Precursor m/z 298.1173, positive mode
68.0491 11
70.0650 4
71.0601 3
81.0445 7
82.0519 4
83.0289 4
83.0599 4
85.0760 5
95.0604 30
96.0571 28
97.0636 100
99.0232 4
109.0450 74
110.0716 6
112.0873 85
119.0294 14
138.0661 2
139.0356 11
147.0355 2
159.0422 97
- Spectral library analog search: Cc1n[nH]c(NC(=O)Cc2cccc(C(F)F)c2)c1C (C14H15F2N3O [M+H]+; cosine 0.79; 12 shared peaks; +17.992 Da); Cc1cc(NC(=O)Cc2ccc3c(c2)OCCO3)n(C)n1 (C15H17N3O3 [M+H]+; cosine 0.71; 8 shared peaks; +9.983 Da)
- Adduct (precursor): [M+H]+
- Neutral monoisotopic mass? 297.1089
- Formula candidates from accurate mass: C9H12FN9O2 (+0.8 ppm), C14H14F3N3O (+3.8 ppm), C11H18F3N3OS (-7.6 ppm), C11H15N5O5 (+9.1 ppm); 33 CHNOPSFCl formulas within 10 ppm
- Which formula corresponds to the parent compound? C14H14F3N3O
- Precursor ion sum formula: C14H15F3N3O+
- Predicted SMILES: Cc1cc(NC(=O)Cc2cccc(C(F)(F)F)c2)n(C)n1
- Name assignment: N-(1,3-dimethyl-1H-pyrazol-5-yl)-2-[3-(trifluoromethyl)phenyl]acetamide
- Instrument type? Bruker timsTOF Pro 2
- Energy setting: 60 eV
- Collision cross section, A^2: 166.7
